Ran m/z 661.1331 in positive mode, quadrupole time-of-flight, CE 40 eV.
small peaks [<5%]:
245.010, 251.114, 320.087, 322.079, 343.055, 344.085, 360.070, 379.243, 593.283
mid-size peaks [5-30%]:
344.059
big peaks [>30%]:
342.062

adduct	[2M+Na]+
formula	C15H14ClN3O3
fragments	342.062 C15H14ClN3NaO3+
